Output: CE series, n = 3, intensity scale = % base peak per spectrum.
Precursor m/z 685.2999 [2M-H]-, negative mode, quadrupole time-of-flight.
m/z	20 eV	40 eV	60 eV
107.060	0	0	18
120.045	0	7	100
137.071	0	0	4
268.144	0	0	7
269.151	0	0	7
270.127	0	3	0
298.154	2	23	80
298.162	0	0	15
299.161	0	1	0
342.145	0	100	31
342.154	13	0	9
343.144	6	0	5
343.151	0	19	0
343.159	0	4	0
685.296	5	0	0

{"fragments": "342.145 C18H20N3O4-, 298.154 C17H20N3O2-, 120.045 C7H6NO-, 107.060 C6H7N2-", "formula": "C18H21N3O4", "smiles": "c1cc(C(=O)O)cc(C(=O)NCC2CCOC2c2ccnn2CC)c1", "name": "3-({[(2R,3S)-2-(1-ethyl-1H-pyrazol-5-yl)oxolan-3-yl]methyl}carbamoyl)benzoic acid"}
